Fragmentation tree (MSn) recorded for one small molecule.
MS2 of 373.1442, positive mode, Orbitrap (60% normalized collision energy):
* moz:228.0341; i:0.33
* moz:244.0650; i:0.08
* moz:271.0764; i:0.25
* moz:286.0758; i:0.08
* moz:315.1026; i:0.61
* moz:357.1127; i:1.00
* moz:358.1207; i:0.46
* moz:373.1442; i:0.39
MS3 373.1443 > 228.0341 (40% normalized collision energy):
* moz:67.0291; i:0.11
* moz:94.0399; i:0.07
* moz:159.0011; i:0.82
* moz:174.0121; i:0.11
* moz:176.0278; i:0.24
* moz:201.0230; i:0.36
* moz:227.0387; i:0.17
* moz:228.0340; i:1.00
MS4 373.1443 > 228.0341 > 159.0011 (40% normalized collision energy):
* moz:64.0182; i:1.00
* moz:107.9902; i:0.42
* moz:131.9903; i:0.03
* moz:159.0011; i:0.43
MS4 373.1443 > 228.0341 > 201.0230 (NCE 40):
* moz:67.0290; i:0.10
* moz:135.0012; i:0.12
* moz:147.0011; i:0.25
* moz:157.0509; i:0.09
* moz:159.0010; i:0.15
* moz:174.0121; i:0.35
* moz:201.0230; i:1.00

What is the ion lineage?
C17H21N6O2S+ -(C7H15NO2)-> C10H6N5S+ -(CHN)-> C9H5N4S+
Adduct	[M+H]+
Formula	C17H20N6O2S
Smiles	CC(C)(O)c1cc2nc(-c3cnc(N)nc3)nc(N3CCOCC3)c2s1
